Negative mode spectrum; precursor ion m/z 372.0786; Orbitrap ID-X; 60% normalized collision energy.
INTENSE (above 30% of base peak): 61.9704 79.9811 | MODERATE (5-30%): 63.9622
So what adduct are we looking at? [M+Cl]-. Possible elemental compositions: C12H23ClF3NO2S (+0.6 ppm), C11H23F3NO3PS (+1.1 ppm), C15H19N3O4S (-1.3 ppm), C23H15NO2 (-3.2 ppm); 36 CHNOPSFCl formulas within 5 ppm. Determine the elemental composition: C15H19N3O4S. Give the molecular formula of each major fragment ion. 79.9811 H2NO2S-; 63.9622 O2S-; 61.9704 NOS-. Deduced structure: NS(=O)(=O)C1CCN(C(=O)c2ccc(C(=O)NC3CC3)cc2)C1. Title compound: N-cyclopropyl-4-(3-sulfamoylpyrrolidine-1-carbonyl)benzamide.
